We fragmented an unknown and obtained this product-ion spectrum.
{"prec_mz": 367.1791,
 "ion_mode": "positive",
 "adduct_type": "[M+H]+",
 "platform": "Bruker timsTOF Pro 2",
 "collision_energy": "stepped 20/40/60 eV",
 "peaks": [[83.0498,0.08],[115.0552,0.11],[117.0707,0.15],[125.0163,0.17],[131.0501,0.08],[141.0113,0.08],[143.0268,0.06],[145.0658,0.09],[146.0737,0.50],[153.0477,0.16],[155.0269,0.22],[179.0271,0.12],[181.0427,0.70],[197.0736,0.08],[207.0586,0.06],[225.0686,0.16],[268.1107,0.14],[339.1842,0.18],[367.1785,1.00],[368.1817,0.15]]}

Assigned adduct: [M+H]+. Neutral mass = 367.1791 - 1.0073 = 366.1718 Da.
Accurate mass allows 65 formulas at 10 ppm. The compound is C19H27ClN2O3 (+2.2 ppm, 7 rings plus double bonds).
My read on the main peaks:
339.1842 C18H28ClN2O2+, loss of carbon monoxide (CO)
181.0427 C10H10ClO+, loss of C9H18N2O2
155.0269 C8H8ClO+, loss of C11H20N2O2
153.0477 C9H10Cl+, loss of C10H18N2O3
125.0163 C7H6Cl+, loss of C12H22N2O3; chlorobenzyl
These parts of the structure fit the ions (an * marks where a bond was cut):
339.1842 *CN(CCCN(*)CC)Cc1cc(Cl)ccc1OCC1CCCO1
155.0269 *COc1ccc(Cl)cc1C*
125.0163 *Cc1cc(Cl)ccc1*
In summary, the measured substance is CCN1CCCN(Cc2cc(Cl)ccc2OCC2CCCO2)CC1=O, of composition C19H27ClN2O3.
